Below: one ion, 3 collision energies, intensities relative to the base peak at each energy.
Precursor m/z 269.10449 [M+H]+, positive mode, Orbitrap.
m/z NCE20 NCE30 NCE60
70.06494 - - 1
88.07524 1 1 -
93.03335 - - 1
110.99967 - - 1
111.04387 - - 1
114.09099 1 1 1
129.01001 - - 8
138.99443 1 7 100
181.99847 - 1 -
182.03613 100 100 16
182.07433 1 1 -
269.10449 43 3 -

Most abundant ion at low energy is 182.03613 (C9H9ClNO+); at high energy it is 138.99443 (C7H4ClO+).
1. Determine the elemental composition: C13H17ClN2O2
2. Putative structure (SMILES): O=C(NCCN1CCOCC1)c1ccc(Cl)cc1
3. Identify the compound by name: moclobemide
